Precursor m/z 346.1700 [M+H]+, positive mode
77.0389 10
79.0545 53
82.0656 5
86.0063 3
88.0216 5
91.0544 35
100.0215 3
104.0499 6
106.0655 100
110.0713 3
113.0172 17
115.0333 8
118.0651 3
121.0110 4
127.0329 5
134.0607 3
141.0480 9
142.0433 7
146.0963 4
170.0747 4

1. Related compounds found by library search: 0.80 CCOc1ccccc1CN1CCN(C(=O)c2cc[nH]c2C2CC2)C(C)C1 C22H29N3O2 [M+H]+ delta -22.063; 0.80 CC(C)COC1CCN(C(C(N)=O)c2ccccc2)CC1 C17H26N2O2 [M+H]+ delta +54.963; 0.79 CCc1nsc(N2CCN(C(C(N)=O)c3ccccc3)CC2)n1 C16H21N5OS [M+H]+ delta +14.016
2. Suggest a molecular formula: C17H23N5OS
3. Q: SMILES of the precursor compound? CCc1nsc(N2CCCN(C(C(N)=O)c3ccccc3)CC2)n1
4. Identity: 2-[4-(3-ethyl-1,2,4-thiadiazol-5-yl)-1,4-diazepan-1-yl]-2-phenylacetamide
5. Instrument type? Bruker timsTOF Pro 2
6. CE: 60 eV
7. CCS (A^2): 173.9
